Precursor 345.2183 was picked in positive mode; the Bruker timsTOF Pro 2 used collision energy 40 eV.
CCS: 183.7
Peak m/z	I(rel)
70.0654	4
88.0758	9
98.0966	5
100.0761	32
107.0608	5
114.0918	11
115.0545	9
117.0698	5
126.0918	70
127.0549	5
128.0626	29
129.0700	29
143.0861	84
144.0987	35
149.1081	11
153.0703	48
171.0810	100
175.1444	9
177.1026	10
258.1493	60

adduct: [M+H]+
formula: C20H28N2O3
smiles: CN(CC(O)CN1CCOCC1)C(=O)C1CC12CCc1ccccc12
